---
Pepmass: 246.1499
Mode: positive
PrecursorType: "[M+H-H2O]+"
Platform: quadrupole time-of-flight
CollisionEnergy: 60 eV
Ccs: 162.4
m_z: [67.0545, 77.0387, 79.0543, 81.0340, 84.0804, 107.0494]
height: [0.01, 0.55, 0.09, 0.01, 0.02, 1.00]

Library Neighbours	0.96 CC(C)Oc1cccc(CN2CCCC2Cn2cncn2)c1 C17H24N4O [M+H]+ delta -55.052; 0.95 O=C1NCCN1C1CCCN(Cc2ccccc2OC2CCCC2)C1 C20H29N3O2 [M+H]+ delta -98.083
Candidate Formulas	C12H22FNO4 (-0.4 ppm), C8H21N7OS (+1.4 ppm), C15H21NO3 (+4.0 ppm), C13H23F2NS (+4.8 ppm), C10H22ClN5O (+7.2 ppm); 10 CHNOPSFCl formulas within 10 ppm
Formula	C15H21NO3
Rdbe	6
Name	2-(4-ethoxyphenyl)-N-[(1-hydroxycyclobutyl)methyl]acetamide
Smiles	CCOc1ccc(CC(=O)NCC2(O)CCC2)cc1
